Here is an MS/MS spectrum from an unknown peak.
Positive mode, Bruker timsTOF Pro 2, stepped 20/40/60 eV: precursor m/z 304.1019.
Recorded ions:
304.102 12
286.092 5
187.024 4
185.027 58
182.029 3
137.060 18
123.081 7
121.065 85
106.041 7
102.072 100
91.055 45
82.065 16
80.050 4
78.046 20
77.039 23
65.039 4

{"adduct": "[M+H]+", "formula": "C13H18FNO4S", "groups": "alcohol; methoxy; sulfonamide; benzene ring; pyrrolidine", "smiles": "FC1CC(CO)N(S(=O)(=O)c2ccc(OC)cc2C)C1"}
